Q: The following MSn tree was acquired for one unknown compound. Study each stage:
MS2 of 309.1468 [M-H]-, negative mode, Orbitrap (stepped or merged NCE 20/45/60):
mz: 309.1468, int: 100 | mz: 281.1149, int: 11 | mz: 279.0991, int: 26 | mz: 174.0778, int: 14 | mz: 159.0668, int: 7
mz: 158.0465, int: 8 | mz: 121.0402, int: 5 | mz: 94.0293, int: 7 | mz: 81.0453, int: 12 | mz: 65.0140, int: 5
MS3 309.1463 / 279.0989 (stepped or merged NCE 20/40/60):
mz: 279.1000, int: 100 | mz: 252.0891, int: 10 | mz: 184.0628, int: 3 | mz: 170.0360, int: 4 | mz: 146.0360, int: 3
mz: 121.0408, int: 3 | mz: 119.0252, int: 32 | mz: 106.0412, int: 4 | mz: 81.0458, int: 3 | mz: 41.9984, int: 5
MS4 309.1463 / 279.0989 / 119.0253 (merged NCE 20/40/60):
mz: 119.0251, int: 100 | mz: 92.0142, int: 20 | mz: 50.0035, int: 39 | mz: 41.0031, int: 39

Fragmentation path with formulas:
C16H17N6O-, minus C2H6 gives C14H11N6O-, minus C8H8N4 gives C6H3N2O-
MolecularFormula:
C16H18N6O
Elucidated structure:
c1(CNc2cc(-n3ccnc3C)ncn2)ccc(OCC)nc1
